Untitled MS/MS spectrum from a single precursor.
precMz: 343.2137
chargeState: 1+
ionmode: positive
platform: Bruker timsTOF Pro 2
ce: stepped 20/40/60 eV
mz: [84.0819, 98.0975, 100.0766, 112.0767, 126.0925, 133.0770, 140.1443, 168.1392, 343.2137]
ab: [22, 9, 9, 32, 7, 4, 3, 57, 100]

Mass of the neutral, [M+H]+ basis: 343.2137 - 1.0073 = 342.2064 Da
Mass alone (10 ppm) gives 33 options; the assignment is C19H26N4O2, error +2.5 ppm, RDBE 9.
Diagnostic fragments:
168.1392 C10H18NO+, loss of C9H9N3O
126.0925 C7H12NO+, loss of C12H15N3O
112.0767 C6H10NO+, loss of C13H17N3O
100.0766 C5H10NO+, loss of C14H17N3O
98.0975 C6H12N+, loss of C13H15N3O2
84.0819 C5H10N+, loss of C14H17N3O2; tetrahydropyridinium (piperidine type)
Pretty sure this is C1(=O)CCCCN1C(CC(C)C)c1nc(-c2cc(C)cc(C)n2)no1 - formula checks out as C19H26N4O2.
